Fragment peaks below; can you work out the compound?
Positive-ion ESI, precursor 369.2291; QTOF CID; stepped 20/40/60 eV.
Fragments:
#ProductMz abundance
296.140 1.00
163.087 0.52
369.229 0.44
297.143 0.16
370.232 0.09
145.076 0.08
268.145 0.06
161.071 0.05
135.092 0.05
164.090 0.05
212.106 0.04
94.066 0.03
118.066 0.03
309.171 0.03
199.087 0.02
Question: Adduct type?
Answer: [M+H]+
Question: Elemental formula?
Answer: C21H28N4O2
Question: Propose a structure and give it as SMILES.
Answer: O=C(Nc1ccc(C)c(C(=O)N(C)C(C)C)c1)c1cnc(C)nc1C(C)C
